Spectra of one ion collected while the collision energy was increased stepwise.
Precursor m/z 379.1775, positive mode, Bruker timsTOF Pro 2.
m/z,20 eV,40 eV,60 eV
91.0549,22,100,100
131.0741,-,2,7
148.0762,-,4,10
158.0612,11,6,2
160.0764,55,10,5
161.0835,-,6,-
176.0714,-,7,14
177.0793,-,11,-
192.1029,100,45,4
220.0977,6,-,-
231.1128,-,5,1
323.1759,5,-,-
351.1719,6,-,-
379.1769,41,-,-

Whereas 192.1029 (C11H14NO2+) is the most intense fragment under gentle conditions, 91.0549 (C7H7+) prevails under harsh ones.
{"adduct": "[M+H]+", "fragments": "192.1029 C11H14NO2+; 176.0714 C10H10NO2+; 160.0764 C10H10NO+; 158.0612 C10H8NO+; 148.0762 C9H10NO+; 91.0549 C7H7+", "formula": "C21H22N4O3", "smiles": "COc1cc2c(cc1OC)CN(C(=O)c1cn(Cc3ccccc3)nn1)CC2"}
